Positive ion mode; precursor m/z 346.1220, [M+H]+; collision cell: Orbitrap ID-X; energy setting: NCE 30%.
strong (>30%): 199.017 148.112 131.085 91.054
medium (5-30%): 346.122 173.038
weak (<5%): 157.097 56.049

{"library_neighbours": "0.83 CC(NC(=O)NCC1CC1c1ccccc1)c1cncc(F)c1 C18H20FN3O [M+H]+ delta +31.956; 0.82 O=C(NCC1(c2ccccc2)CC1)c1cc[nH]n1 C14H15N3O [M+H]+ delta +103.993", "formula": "C17H19N3O3S", "fragments": "199.017 C7H7N2O3S+; 173.038 C6H9N2O2S+; 148.112 C10H14N+; 131.085 C10H11+; 91.054 C7H7+", "groups": "sulfone; urea; benzene ring; pyridine", "smiles": "CC1(c2ccccc2)CN(C(=O)Nc2ccc(S(C)(=O)=O)cn2)C1"}
